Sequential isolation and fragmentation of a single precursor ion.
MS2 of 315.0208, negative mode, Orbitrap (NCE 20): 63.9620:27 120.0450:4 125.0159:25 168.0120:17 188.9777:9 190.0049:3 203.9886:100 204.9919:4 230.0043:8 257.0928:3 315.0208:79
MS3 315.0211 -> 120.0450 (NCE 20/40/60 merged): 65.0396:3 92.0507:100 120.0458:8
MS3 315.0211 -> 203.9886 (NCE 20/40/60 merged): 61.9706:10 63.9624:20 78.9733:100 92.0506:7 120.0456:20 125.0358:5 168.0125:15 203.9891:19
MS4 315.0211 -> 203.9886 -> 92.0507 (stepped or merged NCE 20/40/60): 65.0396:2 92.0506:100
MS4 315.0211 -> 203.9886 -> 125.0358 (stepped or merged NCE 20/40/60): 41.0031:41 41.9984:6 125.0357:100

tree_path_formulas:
C12H12ClN2O4S- -(C5H5NO2)-> C7H7ClNO2S-
Question: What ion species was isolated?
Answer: [M-H]-
Question: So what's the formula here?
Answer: C12H13ClN2O4S
Question: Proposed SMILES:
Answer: CN1C(=O)CC(NS(=O)(=O)Cc2ccccc2Cl)C1=O
